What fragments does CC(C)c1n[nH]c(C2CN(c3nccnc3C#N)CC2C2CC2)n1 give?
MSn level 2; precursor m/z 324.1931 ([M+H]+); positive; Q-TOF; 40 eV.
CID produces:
112.088=45 "C5H10N3+"
124.088=14 "C6H10N3+"
125.095=16 "C6H11N3+"
133.052=45 "C6H5N4+"
138.103=39 "C7H12N3+"
150.103=63 "C8H12N3+"
162.103=21 "C9H12N3+"
171.067=36 "C9H7N4+"
176.119=24 "C10H14N3+"
182.072=10 "C11H8N3+"
185.083=16 "C10H9N4+"
188.119=10 "C11H14N3+"
192.151=100 "C11H18N3+"
196.088=29 "C12H10N3+"
204.150=24 "C12H18N3+"
213.114=22 "C12H13N4+"
CCS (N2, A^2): 177.3
